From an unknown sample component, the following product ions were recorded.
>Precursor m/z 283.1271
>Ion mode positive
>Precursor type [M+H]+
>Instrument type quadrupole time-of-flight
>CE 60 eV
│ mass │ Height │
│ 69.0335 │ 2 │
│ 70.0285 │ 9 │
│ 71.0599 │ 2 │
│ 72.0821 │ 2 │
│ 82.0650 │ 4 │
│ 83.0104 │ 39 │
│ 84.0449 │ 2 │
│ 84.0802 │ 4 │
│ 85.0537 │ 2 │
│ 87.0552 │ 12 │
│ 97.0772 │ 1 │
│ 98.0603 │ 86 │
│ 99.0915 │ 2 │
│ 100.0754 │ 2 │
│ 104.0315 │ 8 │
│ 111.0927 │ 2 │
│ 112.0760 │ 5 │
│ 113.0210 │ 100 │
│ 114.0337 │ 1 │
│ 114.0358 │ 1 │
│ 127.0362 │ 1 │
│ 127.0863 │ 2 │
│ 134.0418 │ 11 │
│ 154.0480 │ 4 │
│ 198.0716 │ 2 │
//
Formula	C11H17F3N2O3
Smiles	CCC1C(=O)NCCN1C(=O)CCOCC(F)(F)F
